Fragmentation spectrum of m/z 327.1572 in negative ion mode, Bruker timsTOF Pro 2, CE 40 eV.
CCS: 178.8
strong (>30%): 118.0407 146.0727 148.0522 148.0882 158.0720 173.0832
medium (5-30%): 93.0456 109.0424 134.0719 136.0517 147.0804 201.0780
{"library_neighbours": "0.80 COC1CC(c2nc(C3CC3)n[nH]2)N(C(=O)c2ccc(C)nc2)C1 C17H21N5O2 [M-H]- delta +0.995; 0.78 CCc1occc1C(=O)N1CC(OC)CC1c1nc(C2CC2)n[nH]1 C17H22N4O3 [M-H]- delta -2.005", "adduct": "[M-H]-", "neutral_mass": "328.1648", "formula": "C16H20N6O2", "fragments": "173.0832 C9H9N4-; 158.0720 C9H8N3-; 148.0882 C8H10N3-; 148.0522 C7H6N3O-; 146.0727 C8H8N3-; 136.0517 C6H6N3O-; 134.0719 C7H8N3-; 118.0407 C6H4N3-", "smiles": "COC1CC(c2nc(C3CC3)n[nH]2)N(C(=O)c2cnc(C)cn2)C1"}
